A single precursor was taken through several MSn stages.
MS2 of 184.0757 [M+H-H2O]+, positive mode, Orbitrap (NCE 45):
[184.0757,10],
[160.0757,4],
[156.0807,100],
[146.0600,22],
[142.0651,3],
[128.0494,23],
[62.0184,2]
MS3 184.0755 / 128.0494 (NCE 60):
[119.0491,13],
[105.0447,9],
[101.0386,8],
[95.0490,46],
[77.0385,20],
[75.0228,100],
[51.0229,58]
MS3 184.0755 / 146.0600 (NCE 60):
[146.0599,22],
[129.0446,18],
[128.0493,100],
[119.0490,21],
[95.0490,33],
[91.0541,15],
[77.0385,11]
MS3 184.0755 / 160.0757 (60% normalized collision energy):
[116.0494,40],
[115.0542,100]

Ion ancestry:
C12H10NO+, minus C3H4O gives C9H6N+
C12H10NO+, minus C3H2 gives C9H8NO+
C12H10NO+, minus C2 gives C10H10NO+
1. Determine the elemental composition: C12H11NO2
2. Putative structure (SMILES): O=C(O)CCc1ccc2ccccc2n1
3. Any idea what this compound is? 2-quinolinepropanoic acid
